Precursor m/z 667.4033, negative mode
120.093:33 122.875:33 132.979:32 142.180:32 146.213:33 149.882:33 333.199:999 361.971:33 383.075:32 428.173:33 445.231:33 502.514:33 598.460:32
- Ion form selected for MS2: [2M-H]-
- Monoisotopic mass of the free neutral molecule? 334.2057
- Formula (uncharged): C19H27FN2O2
- Instrument: Bruker timsTOF Pro 2
- Energy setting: stepped 20/40/60 eV
- CCS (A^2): 261.7
